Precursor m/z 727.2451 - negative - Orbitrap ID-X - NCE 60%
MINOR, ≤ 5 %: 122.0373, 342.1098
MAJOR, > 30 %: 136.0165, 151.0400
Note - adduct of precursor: [M+HCOO]-. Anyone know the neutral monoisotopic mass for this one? 682.2473. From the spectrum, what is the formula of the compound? C32H42O16. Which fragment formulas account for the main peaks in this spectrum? 151.0400 C8H7O3-. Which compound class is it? Lignan glycosides. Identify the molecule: Pinoresinol diglucoside. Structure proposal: COc1cc(C2OCC3C(c4ccc(OC5OC(CO)C(O)C(O)C5O)c(OC)c4)OCC23)ccc1OC1OC(CO)C(O)C(O)C1O. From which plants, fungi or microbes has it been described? Eucommia ulmoides, Sedum sarmentosum and 1 more.
